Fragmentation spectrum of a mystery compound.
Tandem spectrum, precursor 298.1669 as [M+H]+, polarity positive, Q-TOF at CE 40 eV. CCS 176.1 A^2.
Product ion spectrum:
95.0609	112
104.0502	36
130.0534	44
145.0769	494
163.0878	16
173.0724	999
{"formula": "C16H19N5O", "smiles": "n1ccn(C)c1CN(C)C(=O)c1ccc2c(c1)nc(C)n2C"}
